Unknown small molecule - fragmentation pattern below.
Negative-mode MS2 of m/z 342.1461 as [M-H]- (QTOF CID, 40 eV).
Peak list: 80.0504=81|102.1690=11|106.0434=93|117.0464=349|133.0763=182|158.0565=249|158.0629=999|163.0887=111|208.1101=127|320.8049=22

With [M-H]- as the ion type, we get M = 342.1461 + 1.0073 = 343.1534.
51 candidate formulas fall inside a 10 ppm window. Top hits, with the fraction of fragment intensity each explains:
C18H21N3O4 +0.5 ppm, 99%
C11H21N9O2S -1.5 ppm, 99%
C15H22FN3O5 -2.8 ppm, 99%
Tied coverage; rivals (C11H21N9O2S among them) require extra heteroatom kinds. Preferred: C18H21N3O4, +0.5 ppm, RDBE 10.
Annotated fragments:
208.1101 C10H14N3O2-, loss of C8H6O2
163.0887 C9H11N2O-, loss of C9H9NO3
158.0629 C10H8NO-, loss of C8H12N2O3
133.0763 C8H9N2-, loss of C10H11NO4
117.0464 C7H5N2-, loss of C11H15NO4
Explained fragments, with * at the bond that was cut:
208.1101 *NC(=O)c1cn(C)nc1C1CCOCC1
163.0887 *c1cn(C)nc1C1CCOCC1
Answer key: 4-({[1-methyl-3-(oxan-4-yl)-1H-pyrazol-4-yl]formamido}methyl)benzoic acid (C18H21N3O4); SMILES c1cc(CNC(=O)c2cn(C)nc2C2CCOCC2)ccc1C(=O)O
